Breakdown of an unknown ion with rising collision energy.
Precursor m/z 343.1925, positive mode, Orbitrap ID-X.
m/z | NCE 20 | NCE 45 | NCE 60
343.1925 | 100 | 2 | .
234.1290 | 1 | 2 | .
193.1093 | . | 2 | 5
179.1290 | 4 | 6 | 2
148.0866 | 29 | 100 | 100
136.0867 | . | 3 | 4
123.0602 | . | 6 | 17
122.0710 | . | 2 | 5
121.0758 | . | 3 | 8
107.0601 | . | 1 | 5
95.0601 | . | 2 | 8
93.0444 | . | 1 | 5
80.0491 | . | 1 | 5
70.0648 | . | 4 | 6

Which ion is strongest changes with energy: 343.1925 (C19H24FN4O+) at the low end, 148.0866 (C8H10N3+) at the high end.
1. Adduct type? [M+H]+
2. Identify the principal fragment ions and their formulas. 148.0866 C8H10N3+; 123.0602 C8H8F+
3. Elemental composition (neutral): C19H23FN4O
4. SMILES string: Cc1ccc(N2CC(N(C)C(=O)CCc3ccc(F)c(C)c3)C2)nn1
5. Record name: 3-(4-fluoro-3-methylphenyl)-N-methyl-N-[1-(6-methylpyridazin-3-yl)azetidin-3-yl]propanamide
